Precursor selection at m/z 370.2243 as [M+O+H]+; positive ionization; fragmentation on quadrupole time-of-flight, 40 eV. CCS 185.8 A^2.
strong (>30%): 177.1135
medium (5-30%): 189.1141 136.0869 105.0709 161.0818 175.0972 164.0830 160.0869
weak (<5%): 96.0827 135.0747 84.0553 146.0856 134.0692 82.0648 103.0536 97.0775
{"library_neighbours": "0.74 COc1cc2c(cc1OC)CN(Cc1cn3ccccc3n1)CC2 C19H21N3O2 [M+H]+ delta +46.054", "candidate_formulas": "C12H29ClFN9 (+0.7 ppm), C20H27N5O (+1.6 ppm), C16H32FNO6 (+2.1 ppm), C19H32ClN3O (-3.6 ppm); 23 CHNOPSFCl formulas within 10 ppm", "formula": "C20H27N5O", "fragments": "189.1141 C10H13N4+; 177.1135 C9H13N4+; 175.0972 C9H11N4+; 161.0818 C8H9N4+; 160.0869 C9H10N3+; 136.0869 C7H10N3+; 105.0709 C8H9+; 84.0553 C3H6N3+", "smiles": "C(=O)(CCc1ccccc1C)N1CC2(CN(C)CC2c2nnc(C)[nH]2)C1"}
